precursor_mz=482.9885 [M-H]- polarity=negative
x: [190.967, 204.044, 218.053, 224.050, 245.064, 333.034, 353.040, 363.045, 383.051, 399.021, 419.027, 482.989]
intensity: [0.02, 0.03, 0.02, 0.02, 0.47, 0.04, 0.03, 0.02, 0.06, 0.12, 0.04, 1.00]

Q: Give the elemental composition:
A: C19H12Cl2F2N4O3S
Q: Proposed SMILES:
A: Nc1ncc(C#Cc2c(F)ccc(NS(=O)(=O)c3cc(Cl)cc(CO)c3Cl)c2F)cn1
Q: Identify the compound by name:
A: GCN2-IN-6
Q: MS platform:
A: Orbitrap ID-X, MSn scans merged into one pseudo-MS2
Q: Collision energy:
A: NCE 20/40/45/60 merged
